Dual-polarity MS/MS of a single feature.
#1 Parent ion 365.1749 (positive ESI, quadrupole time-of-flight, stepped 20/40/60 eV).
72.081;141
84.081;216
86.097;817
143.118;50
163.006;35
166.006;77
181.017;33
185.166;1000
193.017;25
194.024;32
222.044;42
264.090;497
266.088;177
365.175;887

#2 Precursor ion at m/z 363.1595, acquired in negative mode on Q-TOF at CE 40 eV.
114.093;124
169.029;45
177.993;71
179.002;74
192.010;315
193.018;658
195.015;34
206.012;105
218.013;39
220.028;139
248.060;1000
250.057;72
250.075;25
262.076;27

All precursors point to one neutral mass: 364.1676 from 365.1749 as [M+H]+, 364.1668 from 363.1595 as [M-H]-.
Question: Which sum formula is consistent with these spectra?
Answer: C18H25ClN4O2
Question: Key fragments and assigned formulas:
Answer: from the [M-H]- precursor, 248.060 C12H11ClN3O-, 220.028 C10H7ClN3O-, 206.012 C9H5ClN3O-, 193.018 C9H6ClN2O-, 114.093 C6H12NO-
Question: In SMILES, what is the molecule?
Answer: Clc1ccc2c(=O)[nH]c(CN(CCC)CC(=O)NCC(C)C)nc2c1
